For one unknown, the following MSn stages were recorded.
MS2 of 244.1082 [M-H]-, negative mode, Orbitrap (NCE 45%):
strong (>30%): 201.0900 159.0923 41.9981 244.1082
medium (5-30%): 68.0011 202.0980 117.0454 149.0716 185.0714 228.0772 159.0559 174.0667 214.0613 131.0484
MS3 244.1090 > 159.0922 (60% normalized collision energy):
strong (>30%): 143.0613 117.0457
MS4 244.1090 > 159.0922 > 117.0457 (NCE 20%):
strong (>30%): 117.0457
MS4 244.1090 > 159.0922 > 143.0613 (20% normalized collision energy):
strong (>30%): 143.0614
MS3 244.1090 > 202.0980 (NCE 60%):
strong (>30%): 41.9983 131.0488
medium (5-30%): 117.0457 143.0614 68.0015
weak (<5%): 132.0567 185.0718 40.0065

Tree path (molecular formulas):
C13H14N3O2- -(C3H3NO2)-> C10H11N2- -(C3H6)-> C7H5N2-
C13H14N3O2- -(C3H3NO2)-> C10H11N2- -(CH4)-> C9H7N2-
C13H14N3O2- -(C2H2O)-> C11H12N3O-
{"formula": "C13H15N3O2", "smiles": "CC(=O)Nc1ccc(C2=NNC(=O)CC2C)cc1"}
